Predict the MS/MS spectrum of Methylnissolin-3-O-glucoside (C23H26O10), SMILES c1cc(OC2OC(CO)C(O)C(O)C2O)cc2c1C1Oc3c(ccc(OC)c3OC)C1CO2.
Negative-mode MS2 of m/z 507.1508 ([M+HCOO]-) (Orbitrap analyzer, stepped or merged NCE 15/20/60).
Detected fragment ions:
44.9978 62 CHO2-
269.0450 79
284.0693 18 C16H12O5-
299.0912 100 C17H15O5-
507.1502 55
